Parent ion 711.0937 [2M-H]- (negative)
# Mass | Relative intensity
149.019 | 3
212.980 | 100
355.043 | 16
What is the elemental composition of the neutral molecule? C14H16N2O5S2
Fragment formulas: 355.043 C14H15N2O5S2-; 212.980 C7H5N2O2S2-
Which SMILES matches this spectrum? c1nc2ccsc2cc1S(=O)(=O)NCC1(C(=O)O)CCOCC1
Which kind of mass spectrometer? Bruker timsTOF Pro 2
Which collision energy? 60 eV
CCS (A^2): 237.8
